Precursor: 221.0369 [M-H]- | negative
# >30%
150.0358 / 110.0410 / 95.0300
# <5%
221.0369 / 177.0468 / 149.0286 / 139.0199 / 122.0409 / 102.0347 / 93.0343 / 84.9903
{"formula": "C10H7FN2O3", "precursor_ion": "C10H6FN2O3-", "fragments": "95.0300 C6H4F-", "rdbe": "8", "smiles": "O=C(O)c1nn(-c2cccc(F)c2)cc1O", "instrument": "Orbitrap ID-X", "collision_energy": "NCE 30"}
